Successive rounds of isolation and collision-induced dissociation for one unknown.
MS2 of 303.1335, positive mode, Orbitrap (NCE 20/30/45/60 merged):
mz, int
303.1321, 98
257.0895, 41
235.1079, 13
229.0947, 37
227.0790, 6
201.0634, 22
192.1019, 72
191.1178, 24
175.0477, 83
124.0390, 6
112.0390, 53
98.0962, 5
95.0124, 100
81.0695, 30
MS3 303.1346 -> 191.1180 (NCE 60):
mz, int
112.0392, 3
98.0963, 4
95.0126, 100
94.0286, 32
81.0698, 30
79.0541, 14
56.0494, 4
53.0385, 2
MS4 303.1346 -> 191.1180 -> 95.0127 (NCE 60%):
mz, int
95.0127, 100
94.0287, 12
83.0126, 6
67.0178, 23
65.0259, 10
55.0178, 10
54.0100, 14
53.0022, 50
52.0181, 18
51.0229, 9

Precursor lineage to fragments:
C16H19N2O4+ -(C5H4O3)-> C11H15N2O+
Adduct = [M+H]+
Formula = C16H18N2O4
Smiles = c1(C(=O)NC2CCCCC2NC(=O)c2ccco2)ccco1
